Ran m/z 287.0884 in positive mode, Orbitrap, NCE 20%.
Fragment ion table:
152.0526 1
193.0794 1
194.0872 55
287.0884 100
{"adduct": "[M+H-H2O]+", "candidate_formulas": "C12H20N2O3S2 (+0.5 ppm), C20H16OS (-1.6 ppm), C9H21FN2O4S2 (-3.3 ppm), C9H18F2N2O5S (+4.1 ppm); 28 CHNOPSFCl formulas within 5 ppm", "formula": "C12H20N2O3S2", "smiles": "CCS(=O)(=O)N1CCN(CC(O)c2cccs2)CC1"}
